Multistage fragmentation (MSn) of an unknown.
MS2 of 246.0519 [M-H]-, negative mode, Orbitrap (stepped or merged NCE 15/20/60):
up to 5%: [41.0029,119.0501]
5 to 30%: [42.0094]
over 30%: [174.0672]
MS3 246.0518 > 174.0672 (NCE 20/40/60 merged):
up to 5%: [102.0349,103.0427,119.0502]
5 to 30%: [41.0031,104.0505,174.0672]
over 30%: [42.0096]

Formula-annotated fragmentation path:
C11H8N3O4- -(C2O3)-> C9H8N3O-
Q: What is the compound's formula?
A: C11H9N3O4
Q: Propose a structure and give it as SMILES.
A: [N-]=[N+]=NCc1cccc(C(O)=CC(=O)C(=O)O)c1
Q: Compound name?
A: HIV-1 Integrase Inhibitor
